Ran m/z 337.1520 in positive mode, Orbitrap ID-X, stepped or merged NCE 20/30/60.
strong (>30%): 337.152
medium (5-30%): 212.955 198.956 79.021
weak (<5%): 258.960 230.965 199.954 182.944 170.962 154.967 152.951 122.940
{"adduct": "[M+Na]+", "formula": "C18H22N2O3"}
